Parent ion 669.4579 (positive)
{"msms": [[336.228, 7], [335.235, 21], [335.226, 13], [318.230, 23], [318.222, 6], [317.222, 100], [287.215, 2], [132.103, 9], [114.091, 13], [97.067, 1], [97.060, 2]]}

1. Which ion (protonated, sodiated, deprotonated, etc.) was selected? [2M+H]+
2. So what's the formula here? C19H30N2O3
3. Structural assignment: CCc1ccc(C(C)(C)CNC(=O)NCC2(O)CCOCC2)cc1
4. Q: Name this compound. 3-[2-(4-ethylphenyl)-2-methylpropyl]-1-[(4-hydroxyoxan-4-yl)methyl]urea
5. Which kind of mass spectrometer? Bruker timsTOF Pro 2
6. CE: 40 eV
7. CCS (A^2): 270.5
